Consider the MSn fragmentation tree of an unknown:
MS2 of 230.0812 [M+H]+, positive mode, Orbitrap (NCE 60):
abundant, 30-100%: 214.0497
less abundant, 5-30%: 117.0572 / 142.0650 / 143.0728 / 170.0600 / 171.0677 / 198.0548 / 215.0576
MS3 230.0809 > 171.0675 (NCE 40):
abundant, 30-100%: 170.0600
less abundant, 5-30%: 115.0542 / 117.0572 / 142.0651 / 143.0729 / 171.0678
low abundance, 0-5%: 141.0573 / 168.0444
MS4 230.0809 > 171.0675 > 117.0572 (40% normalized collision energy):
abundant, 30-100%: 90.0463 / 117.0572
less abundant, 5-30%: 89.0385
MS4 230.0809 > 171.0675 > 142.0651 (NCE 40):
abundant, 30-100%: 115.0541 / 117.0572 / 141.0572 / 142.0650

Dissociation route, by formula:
C13H12NO3+ -(C2H3O2)-> C11H9NO+ -(C3H2O)-> C8H7N+
C13H12NO3+ -(C2H3O2)-> C11H9NO+ -(CHO)-> C10H8N+
What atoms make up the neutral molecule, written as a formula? C13H11NO3. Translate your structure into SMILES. COc1ccc(C(=O)O)cc1-c1ccccn1.
